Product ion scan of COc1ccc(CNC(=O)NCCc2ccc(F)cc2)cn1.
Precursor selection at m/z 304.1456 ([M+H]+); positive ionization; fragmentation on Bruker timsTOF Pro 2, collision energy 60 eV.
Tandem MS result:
78.0343:27[C5H4N+] 80.0501:11 90.0345:8 105.0452:34[C6H5N2+] 106.0293:18[C6H4NO+] 108.0450:100 122.0603:7[C7H8NO+] 123.0566:9 123.0684:15 133.0401:65[C7H5N2O+] 150.0430:15[C7H6N2O2+] 165.0666:50[C8H9N2O2+]
Ion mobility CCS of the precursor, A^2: 161.6
